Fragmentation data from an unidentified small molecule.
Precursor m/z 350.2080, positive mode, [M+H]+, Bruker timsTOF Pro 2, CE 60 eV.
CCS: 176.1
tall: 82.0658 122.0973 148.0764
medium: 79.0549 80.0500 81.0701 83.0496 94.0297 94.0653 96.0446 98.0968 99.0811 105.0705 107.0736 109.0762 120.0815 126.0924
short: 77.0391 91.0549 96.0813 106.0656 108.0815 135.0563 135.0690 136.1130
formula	C18H27N3O4
smiles	C=CC(O)C(=O)N1CCC(Cc2nc(C3(OC)CCCC3)no2)CC1
